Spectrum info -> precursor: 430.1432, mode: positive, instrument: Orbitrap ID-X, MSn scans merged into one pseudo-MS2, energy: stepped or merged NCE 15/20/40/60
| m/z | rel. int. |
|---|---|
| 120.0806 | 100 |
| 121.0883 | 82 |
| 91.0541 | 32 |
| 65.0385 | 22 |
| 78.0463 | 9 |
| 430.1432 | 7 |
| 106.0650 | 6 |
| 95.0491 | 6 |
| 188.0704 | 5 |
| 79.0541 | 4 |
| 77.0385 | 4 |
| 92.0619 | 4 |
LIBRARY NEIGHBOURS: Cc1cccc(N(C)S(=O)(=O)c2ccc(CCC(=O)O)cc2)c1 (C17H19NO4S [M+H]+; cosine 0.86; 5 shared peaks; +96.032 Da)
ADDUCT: [M+H]+
NEUTRAL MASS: 429.1358
FORMULA: C21H23N3O5S
GROUPS: amide; methoxy; aniline nitrogen; sulfonamide; benzene ring
SMILES: c1(OC)ccc(-c2c(C)noc2NC(C)=O)cc1S(=O)(=O)N(C)c1ccc(C)cc1
NAME: N-(4-{4-METHOXY-3-[METHYL(4-METHYLPHENYL)SULFAMOYL]PHENYL}-3-METHYL-1,2-OXAZOL-5-YL)ACETAMIDE
